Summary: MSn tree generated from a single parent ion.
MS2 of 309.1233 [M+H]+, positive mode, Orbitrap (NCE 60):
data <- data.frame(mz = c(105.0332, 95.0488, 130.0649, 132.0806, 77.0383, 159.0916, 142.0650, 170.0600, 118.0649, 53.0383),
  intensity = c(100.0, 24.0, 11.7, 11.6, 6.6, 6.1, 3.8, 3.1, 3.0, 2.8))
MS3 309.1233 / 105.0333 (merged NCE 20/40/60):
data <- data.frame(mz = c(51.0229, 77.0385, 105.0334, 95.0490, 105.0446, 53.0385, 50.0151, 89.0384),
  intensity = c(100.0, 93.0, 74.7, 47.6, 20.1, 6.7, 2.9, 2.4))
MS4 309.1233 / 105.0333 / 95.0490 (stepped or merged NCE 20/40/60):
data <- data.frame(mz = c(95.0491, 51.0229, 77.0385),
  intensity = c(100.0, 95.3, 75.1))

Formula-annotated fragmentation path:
C18H17N2O3+, minus C11H12N2O2 gives C7H5O+
- From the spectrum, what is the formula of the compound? C18H16N2O3
- What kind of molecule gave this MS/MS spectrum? Benzenoids / Benzene and substituted derivatives
- Best-matching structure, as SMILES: O=C(NC(Cc1c[nH]c2ccccc12)C(=O)O)c1ccccc1
- Chemical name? N-benzoyltryptophan
